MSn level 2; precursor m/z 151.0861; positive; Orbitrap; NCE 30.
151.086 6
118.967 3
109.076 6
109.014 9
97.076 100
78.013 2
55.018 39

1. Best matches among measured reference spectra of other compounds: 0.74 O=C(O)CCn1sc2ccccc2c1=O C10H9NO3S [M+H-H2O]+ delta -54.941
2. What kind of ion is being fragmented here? [M+H-H2O]+
3. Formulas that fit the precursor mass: C8H12N2O2 (-2.9 ppm)
4. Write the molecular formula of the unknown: C8H12N2O2
5. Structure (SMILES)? Cc1cc(C)n(CCC(=O)O)n1
